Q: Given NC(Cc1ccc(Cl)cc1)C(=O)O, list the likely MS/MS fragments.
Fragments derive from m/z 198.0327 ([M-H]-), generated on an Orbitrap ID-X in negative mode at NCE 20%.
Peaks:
72.0086:29[C2H2NO2-] 125.0157:7[C7H6Cl-] 137.0157:9[C8H6Cl-] 181.0054:100[C9H6ClO2-] 198.0320:57[C9H9ClNO2-]
